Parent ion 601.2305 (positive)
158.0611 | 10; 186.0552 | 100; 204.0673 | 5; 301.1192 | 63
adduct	[2M+H]+
neutral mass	300.1110
formula	C16H16N2O4
fragments	301.1192 C16H17N2O4+; 186.0552 C11H8NO2+; 158.0611 C10H8NO+
smiles	Cc1c(C(=O)NC2CC(C(=O)O)C2)[nH]c(=O)c2ccccc12
instrument	Bruker timsTOF Pro 2
collision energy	40 eV
ccs	244.2
